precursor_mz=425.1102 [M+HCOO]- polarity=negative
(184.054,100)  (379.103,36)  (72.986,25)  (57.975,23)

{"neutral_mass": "380.1119", "formula": "C17H18F2N4O2S", "smiles": "c1cc(F)c(C2CC2NC(=O)Nc2nnc(C3CCOCC3)s2)c(F)c1", "instrument": "Orbitrap ID-X", "collision_energy": "stepped or merged NCE 20/30/60"}
